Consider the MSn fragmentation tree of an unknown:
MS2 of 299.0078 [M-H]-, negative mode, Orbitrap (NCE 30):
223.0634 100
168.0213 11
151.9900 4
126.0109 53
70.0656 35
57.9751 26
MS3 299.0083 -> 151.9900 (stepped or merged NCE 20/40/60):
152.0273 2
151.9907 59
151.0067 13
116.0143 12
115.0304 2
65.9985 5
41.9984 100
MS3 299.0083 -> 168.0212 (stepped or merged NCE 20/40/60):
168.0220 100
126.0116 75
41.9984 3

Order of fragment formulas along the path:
C12H12ClN2OS2- -(C5H9NS2)-> C7H3ClNO-
C12H12ClN2OS2- -(C4H5NS2)-> C8H7ClNO-
1. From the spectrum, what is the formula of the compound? C12H13ClN2OS2
2. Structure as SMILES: c1cc(NC(=O)CCSC2=NCCS2)ccc1Cl
